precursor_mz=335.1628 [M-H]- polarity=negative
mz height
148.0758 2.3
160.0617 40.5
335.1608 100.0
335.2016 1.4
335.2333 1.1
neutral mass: 336.1699
candidate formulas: C18H20N6O (+0.6 ppm), C16H30FO2PS (+3.7 ppm), C13H20F4N6 (+4.5 ppm); 21 CHNOPSFCl formulas within 5 ppm
formula: C18H20N6O
smiles: CCc1ccc(C(=O)NCCNc2cc(-n3cccn3)ncn2)cc1
instrument: Orbitrap ID-X
collision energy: 20% (normalized)
